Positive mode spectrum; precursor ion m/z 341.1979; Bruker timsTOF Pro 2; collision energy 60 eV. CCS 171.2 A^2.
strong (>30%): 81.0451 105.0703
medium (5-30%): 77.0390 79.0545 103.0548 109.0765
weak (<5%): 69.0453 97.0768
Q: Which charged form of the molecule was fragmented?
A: [M+H]+
Q: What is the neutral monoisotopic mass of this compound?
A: 340.1899
Q: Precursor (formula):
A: C19H25N4O2+
Q: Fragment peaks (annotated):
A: 109.0765 C6H9N2+, 105.0703 C8H9+, 81.0451 C4H5N2+
Q: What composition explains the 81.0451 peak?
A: C4H5N2+
Q: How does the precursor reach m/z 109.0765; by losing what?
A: C13H16N2O2
Q: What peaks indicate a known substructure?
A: 77.0390 = phenyl
Q: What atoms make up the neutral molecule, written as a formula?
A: C19H24N4O2
Q: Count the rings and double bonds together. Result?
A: 10
Q: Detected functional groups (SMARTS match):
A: amide, lactam, benzene ring, pyrazole
Q: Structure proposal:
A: CCn1cc(CNC(=O)C2CC(=O)N(Cc3ccc(C)cc3)C2)cn1
Q: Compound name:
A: N-[(1-ethyl-1H-pyrazol-4-yl)methyl]-1-[(4-methylphenyl)methyl]-5-oxopyrrolidine-3-carboxamide
